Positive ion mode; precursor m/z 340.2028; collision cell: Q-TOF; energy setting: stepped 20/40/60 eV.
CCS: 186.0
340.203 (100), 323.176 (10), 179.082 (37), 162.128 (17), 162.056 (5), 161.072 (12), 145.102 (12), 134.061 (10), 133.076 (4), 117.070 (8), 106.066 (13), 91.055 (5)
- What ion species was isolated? [M+H]+
- Identify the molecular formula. C20H25N3O2
- Which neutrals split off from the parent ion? H3N (ammonia) to 323.176
- Do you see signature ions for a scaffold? 91.055 = benzyl/tropylium
- Structure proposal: CC1C(c2ccccc2)CCN1C(=O)c1ncoc1C1CCNCC1
